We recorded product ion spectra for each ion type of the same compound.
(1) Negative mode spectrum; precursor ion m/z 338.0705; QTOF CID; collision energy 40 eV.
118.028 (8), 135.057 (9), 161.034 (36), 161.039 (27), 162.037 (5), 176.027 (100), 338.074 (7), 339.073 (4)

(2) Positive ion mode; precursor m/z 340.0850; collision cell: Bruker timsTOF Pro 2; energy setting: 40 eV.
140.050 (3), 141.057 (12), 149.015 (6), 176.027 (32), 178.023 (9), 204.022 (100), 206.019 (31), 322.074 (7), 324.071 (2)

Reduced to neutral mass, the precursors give 339.0778 from 338.0705 as [M-H]-, 339.0777 from 340.0850 as [M+H]+.
1. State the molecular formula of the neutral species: C18H14ClN3O2
2. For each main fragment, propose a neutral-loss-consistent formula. from the [M-H]- precursor, 176.027 C10H7ClN-; 135.057 C7H7N2O-
3. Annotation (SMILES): Cc1ccc2cc(Cl)cc(C(=O)Nc3cccc(C(N)=O)c3)c2n1
